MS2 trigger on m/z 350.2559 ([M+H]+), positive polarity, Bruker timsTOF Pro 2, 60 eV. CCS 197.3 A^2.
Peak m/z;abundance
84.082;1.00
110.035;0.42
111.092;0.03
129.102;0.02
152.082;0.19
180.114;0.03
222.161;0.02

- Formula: C18H31N5O2
- Output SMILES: CC(C)CCn1ncc(NC(=O)NC2CCCCNC2=O)c1C(C)C
